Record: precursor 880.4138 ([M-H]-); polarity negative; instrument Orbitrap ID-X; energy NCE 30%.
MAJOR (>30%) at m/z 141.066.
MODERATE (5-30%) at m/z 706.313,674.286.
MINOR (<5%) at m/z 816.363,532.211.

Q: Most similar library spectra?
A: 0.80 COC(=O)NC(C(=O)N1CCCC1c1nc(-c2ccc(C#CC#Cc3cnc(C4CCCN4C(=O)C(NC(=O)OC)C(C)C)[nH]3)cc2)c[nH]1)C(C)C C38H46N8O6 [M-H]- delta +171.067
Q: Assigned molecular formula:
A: C49H55N9O7
Q: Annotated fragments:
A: 706.313 C42H40N7O4-
Q: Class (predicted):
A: Organic acids and derivatives > Carboxylic acids and derivatives > Amino acids, peptides, and analogues
Q: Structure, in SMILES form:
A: c1c2n(c3ccc(-c4cnc(C5CCCN5C(=O)C(NC(=O)OC)C(C)C)[nH]4)cc13)C(c1ccccc1)Oc1cc(-c3cnc(C4CCCN4C(=O)C(NC(=O)OC)C(C)C)[nH]3)ccc1-2
Q: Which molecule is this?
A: Elbasvir
